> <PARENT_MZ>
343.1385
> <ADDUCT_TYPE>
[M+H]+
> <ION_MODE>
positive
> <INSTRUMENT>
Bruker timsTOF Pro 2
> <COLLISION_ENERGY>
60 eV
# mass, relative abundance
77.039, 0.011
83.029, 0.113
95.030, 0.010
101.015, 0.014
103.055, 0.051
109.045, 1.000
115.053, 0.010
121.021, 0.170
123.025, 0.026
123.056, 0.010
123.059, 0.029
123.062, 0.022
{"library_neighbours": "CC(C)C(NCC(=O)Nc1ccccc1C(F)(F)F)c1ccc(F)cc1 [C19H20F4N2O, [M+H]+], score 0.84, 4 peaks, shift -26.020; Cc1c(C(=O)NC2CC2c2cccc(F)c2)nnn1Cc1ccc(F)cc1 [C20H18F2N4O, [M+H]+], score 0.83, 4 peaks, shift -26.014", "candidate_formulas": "C14H24F2O5S (-0.1 ppm), C15H17F3N4O2 (+2.5 ppm), C17H23FO4S (+3.3 ppm), C12H21ClF6N2 (+4.3 ppm), C16H23ClN2O4 (-10.0 ppm); 68 CHNOPSFCl formulas within 10 ppm", "formula": "C15H17F3N4O2", "rdbe": "8", "groups": "urea; benzene ring; aryl fluoride", "name": "3-{[3-(difluoromethyl)-1,2,4-oxadiazol-5-yl]methyl}-1-[2-(4-fluorophenyl)-2-methylpropyl]urea", "smiles": "CC(C)(CNC(=O)NCc1nc(C(F)F)no1)c1ccc(F)cc1"}
